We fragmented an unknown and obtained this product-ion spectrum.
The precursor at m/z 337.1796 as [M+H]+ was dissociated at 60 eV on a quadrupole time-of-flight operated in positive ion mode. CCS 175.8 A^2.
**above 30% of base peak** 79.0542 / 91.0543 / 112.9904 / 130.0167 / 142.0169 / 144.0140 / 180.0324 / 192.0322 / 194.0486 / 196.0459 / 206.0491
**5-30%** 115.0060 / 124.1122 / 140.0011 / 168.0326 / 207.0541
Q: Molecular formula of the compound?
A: C17H25ClN4O
Q: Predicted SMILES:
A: N(C(=O)C(C)CC)C1(C2CCN(c3ncc(Cl)cn3)CC2)CC1
